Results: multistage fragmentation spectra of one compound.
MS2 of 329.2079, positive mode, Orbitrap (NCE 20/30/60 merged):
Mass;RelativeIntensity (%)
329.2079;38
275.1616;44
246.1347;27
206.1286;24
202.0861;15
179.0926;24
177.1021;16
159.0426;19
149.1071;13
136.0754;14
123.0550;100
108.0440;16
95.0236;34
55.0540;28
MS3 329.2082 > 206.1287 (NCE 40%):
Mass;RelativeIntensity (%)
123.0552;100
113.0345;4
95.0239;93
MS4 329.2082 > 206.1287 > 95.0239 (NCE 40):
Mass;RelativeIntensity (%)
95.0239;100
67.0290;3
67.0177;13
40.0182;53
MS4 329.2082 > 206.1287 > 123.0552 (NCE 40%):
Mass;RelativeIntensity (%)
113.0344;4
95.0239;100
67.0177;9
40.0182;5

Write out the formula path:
C17H25N6O+ -(C6H9N3)-> C11H16N3O+ -(C7H13N)-> C4H3N2O+
C17H25N6O+ -(C6H9N3)-> C11H16N3O+ -(C5H9N)-> C6H7N2O+
Question: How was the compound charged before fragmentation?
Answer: [M+H]+
Question: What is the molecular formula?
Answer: C17H24N6O
Question: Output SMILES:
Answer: CCn1nccc1C(=O)N1CCCCC1c1nncn1CC1CC1
Question: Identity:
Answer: 2-[4-(CYCLOPROPYLMETHYL)-4H-1,2,4-TRIAZOL-3-YL]-1-(1-ETHYL-1H-PYRAZOLE-5-CARBONYL)PIPERIDINE
